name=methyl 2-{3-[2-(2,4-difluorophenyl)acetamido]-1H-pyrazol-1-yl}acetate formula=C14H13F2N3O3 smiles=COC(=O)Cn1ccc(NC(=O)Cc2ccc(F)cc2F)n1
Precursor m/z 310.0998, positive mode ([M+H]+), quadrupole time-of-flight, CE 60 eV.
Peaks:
<peaks>
69.045 (8%) C3H5N2+
79.029 (3%) C4H3N2+
96.056 (37%) C4H6N3+
101.020 (9%)
107.029 (8%) C7H4F+
127.036 (100%) C7H5F2+
</peaks>
CCS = 169.1
